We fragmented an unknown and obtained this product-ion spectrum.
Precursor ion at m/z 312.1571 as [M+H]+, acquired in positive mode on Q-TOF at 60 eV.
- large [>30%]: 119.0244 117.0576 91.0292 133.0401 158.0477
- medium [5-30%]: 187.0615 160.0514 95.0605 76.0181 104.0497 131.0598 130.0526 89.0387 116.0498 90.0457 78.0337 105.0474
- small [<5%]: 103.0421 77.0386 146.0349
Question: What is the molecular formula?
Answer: C15H17N7O
Question: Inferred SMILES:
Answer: CN(Cc1cnn(C)c1)C(=O)Nc1ccc(-n2cccn2)nc1
